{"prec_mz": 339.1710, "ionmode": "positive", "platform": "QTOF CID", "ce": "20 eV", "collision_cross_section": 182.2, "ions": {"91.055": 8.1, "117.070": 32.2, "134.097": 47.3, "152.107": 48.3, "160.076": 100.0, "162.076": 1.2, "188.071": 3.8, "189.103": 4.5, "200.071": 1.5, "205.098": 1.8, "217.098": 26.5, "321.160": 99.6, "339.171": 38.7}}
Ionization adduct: [M+H]+. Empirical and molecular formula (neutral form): C20H22N2O3. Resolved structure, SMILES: COc1ccc2[nH]cc(CC(=O)NCC(O)Cc3ccccc3)c2c1.
